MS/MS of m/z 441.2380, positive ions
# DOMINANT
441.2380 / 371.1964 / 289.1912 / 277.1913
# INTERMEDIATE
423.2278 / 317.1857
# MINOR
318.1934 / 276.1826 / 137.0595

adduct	[M+H]+
formula	C25H32N2O5
precursor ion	C25H33N2O5+
smiles	COc1cccc(OCC(=O)Nc2ccc3c(c2)N(CCC(C)C)C(=O)C(C)(C)CO3)c1
instrument	Orbitrap ID-X
collision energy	NCE 20%
